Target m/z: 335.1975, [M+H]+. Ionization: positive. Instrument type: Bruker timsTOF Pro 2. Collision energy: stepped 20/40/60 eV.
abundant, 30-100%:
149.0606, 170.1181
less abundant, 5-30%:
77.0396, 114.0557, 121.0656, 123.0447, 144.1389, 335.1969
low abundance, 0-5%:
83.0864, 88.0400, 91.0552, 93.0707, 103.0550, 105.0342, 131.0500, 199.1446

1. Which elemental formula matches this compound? C18H26N2O4
2. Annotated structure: CC(C)CC1COCCN1C(=O)NCc1ccc2c(c1)OCCO2
